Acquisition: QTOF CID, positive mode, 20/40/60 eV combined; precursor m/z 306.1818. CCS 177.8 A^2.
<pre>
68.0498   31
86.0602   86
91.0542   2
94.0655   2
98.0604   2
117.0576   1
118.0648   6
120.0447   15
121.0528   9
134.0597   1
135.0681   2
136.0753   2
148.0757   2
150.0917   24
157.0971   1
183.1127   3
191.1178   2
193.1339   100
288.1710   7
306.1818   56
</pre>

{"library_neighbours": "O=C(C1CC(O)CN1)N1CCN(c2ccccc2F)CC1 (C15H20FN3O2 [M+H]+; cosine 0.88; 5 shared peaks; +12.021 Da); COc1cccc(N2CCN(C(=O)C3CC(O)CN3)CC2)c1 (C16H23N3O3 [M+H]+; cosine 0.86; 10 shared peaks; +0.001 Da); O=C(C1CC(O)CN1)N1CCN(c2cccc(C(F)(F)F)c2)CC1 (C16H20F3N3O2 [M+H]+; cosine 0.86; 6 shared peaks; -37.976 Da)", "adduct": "[M+H]+", "formula": "C16H23N3O3", "fragments": "193.1339 C11H17N2O+, 86.0602 C4H8NO+, 68.0498 C4H6N+", "groups": "amide, alcohol, methoxy, secondary amine, aniline nitrogen, benzene ring, piperazine", "smiles": "COc1ccccc1N1CCN(C(=O)C2CC(O)CN2)CC1"}
